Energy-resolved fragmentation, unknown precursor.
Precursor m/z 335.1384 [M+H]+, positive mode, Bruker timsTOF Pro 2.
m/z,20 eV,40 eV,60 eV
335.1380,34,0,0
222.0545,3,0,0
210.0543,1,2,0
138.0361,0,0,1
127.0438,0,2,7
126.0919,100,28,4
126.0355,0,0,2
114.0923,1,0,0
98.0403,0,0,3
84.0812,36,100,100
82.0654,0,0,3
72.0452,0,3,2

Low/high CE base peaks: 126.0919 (C7H12NO+) / 84.0812 (C5H10N+).
FRAGMENTS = 126.0919 C7H12NO+; 84.0812 C5H10N+
FORMULA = C15H18F4N2O2
SMILES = C(Oc1ccc(F)cc1NC1CCN(C(C)=O)CC1)C(F)(F)F
NAME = 1-(4-{[5-fluoro-2-(2,2,2-trifluoroethoxy)phenyl]amino}piperidin-1-yl)ethan-1-one
